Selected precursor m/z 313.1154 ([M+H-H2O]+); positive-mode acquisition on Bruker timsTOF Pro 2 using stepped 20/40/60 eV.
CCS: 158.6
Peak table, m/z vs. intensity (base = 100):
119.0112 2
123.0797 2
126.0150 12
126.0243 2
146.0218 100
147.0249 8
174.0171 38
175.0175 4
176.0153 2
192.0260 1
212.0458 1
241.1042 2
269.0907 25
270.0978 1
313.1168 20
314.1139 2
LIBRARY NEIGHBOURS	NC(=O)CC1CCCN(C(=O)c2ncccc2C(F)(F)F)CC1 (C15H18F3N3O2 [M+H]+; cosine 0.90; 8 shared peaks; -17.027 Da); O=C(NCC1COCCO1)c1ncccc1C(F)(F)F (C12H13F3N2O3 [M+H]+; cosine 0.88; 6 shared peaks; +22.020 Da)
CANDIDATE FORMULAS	C15H17F3N2O3 (-1.3 ppm), C8H23ClN8S2 (+3.4 ppm), C21H15FN2O (+5.6 ppm); 64 CHNOPSFCl formulas within 10 ppm
FORMULA	C15H17F3N2O3
RDBE	7
SMILES	O=C(O)CCC1CCCN(C(=O)c2ncccc2C(F)(F)F)C1
